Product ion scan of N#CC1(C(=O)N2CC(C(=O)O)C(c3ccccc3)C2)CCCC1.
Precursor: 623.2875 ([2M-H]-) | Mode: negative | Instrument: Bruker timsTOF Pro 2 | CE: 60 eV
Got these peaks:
{"masses": [94.067, 117.072, 92.051, 267.152], "heights": [1.000, 0.155, 0.089, 0.083], "ion": ["C6H8N-", "C9H9-", "C6H6N-", "C17H19N2O-"]}
